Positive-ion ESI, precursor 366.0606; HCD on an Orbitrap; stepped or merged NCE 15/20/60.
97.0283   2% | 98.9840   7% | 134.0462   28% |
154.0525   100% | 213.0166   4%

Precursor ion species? [M+H]+. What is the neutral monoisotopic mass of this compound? 365.0537. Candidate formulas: C17H13F2NO4S (0.0 ppm), C10H13FN5O7P (-0.9 ppm), C20H15NO2S2 (-3.0 ppm), C10H10F3N7O3S (+4.2 ppm), C16H11N7S2 (+4.4 ppm); 66 CHNOPSFCl formulas within 5 ppm. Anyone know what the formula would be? C10H13FN5O7P. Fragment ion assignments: 154.0525 C5H5FN5+; 134.0462 C5H4N5+; 98.9840 H4O4P+. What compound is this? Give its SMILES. Nc1nc(F)nc2c1ncn2C1OC(COP(=O)(O)O)C(O)C1O. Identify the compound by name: fludarabine phosphate.
